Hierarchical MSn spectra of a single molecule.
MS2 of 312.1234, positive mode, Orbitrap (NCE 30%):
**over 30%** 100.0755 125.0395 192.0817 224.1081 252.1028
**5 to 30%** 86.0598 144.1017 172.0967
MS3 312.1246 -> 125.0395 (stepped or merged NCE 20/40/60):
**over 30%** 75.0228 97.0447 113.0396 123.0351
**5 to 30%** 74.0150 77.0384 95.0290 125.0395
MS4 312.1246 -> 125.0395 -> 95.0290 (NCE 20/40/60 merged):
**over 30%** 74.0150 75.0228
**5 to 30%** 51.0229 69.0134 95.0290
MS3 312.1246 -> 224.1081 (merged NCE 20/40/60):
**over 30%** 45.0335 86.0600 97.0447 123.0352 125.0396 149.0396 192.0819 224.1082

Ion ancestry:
C15H19FNO5+ -(C8H13NO4)-> C7H6FO+ -(CH2O)-> C6H4F+
C15H19FNO5+ -(C3H4O3)-> C12H15FNO2+
1. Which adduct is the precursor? [M+H]+
2. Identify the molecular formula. C15H18FNO5
3. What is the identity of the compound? methyl 1-(2-(4-fluorophenoxy)acetyl)-4-methoxypyrrolidine-2-carboxylate
4. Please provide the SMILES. COC(=O)C1CC(OC)CN1C(=O)COc1ccc(F)cc1
